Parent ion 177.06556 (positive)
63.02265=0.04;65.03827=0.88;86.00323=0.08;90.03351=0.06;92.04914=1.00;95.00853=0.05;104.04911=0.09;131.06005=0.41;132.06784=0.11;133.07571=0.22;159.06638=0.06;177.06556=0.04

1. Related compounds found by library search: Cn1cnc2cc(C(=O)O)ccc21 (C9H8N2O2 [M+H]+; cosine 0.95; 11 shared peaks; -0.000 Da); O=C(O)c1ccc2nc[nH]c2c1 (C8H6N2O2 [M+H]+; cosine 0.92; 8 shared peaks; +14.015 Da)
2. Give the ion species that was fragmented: [M+H]+
3. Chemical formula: C9H8N2O2
4. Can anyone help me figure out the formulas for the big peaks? 133.07571 C8H9N2+; 132.06784 C8H8N2+; 131.06005 C8H7N2+
5. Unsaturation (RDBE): 7
6. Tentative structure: Cc1nc2ccc(C(=O)O)cc2[nH]1
7. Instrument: Orbitrap ID-X
8. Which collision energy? NCE 60%
